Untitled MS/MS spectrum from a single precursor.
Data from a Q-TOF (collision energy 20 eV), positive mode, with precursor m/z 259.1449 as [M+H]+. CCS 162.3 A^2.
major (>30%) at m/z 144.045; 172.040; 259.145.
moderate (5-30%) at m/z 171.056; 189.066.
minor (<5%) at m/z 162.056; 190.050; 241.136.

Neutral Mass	258.1368
Precursor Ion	C15H19N2O2+
Fragments	241.136 C15H17N2O+; 189.066 C10H9N2O2+; 172.040 C10H6NO2+; 171.056 C10H7N2O+; 144.045 C9H6NO+
Neutral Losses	H2O (water) to 241.136
Formula	C15H18N2O2
Rdbe	8
Groups	amide, benzene ring, pyridine
Smiles	CC(C)(C)CNC(=O)c1cc2ccccc2c(=O)[nH]1
